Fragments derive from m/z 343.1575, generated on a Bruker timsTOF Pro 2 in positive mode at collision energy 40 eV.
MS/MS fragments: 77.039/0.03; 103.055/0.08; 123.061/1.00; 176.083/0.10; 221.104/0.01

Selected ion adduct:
[M+H]+
Molecular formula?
C18H19FN4O2
Proposed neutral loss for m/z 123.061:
C10H12N4O2
Groups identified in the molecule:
amide, lactam, benzene ring, pyridine, piperazine, aryl fluoride
Annotated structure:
Cc1ccc(CNC(=O)c2cc(N3CCNC(=O)C3)ccn2)cc1F
